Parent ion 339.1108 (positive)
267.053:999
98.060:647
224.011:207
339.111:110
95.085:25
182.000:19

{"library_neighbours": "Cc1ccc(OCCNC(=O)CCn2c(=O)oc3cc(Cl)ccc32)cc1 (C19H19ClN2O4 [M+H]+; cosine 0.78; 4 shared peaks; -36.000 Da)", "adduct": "[M+H]+", "neutral_mass": "338.1033", "candidate_formulas": "C16H19ClN2O4 (+0.6 ppm), C11H16F2N4O6 (-0.8 ppm), C8H17F3N4O7 (-4.2 ppm), C10H19F4N2O4P (+4.9 ppm); 41 CHNOPSFCl formulas within 5 ppm", "formula": "C16H19ClN2O4", "fragments": "267.053 C12H12ClN2O3+, 224.011 C10H7ClNO3+, 98.060 C5H8NO+", "smiles": "CC1(C)COCCN1C(=O)CCn1c(=O)oc2cc(Cl)ccc21", "name": "6-chloro-3-[3-(3,3-dimethylmorpholin-4-yl)-3-oxopropyl]-2,3-dihydro-1,3-benzoxazol-2-one", "instrument": "Orbitrap ID-X", "collision_energy": "15% (normalized)"}
